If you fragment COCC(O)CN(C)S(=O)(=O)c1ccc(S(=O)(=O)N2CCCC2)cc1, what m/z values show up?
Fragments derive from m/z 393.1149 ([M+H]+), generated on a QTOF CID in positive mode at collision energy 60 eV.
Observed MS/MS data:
70.065 100 C4H8N+
75.023 20 C6H3+
77.038 52 C6H5+
91.054 10
105.057 7
117.058 12
118.065 16
122.990 11 C6H3OS+
130.065 9
131.074 14
134.027 9 C4H8NO2S+
134.097 15
144.082 8
145.089 10
146.096 20
209.051 10 C10H11NO2S+
Ion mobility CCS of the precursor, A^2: 189.8
